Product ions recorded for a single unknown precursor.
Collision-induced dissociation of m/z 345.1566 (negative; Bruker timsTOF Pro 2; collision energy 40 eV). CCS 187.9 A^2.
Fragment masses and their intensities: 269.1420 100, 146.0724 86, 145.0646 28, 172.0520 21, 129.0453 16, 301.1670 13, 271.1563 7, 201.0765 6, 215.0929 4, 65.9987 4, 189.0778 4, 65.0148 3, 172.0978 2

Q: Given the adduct [M-H]-, what is the neutral mass? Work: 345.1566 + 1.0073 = 346.1639 Da.
Of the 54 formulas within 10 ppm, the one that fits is C17H22N4O4 (-0.7 ppm, RDBE 9).
Main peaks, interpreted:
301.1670 C16H21N4O2-, loss of carbon dioxide (CO2)
271.1563 C15H19N4O-, loss of C2H2O3
269.1420 C15H17N4O-, loss of C2H4O3
215.0929 C11H11N4O-, loss of C6H10O3
201.0765 C10H9N4O-, loss of C7H12O3
189.0778 C9H9N4O-, loss of C8H12O3
172.0520 C9H6N3O-, loss of C8H15NO3
146.0724 C8H8N3-, loss of C9H13NO4
129.0453 C8H5N2-, loss of C9H16N2O4
Substructure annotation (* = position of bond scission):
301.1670 *C1(COC)CCCN(C(=O)c2cnn3c(C)cc(C)nc23)C1
271.1563 *CC1(*)CCCN(C(=O)c2cnn3c(C)cc(C)nc23)C1
269.1420 *CC1(*)CCCN(C(=O)c2cnn3c(C)cc(C)nc23)C1
189.0778 *N(*)C(=O)c1cnn2c(C)cc(C)nc12
Candidate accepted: COCC1(C(=O)O)CCCN(C(=O)c2cnn3c(C)cc(C)nc23)C1, C17H22N4O4.
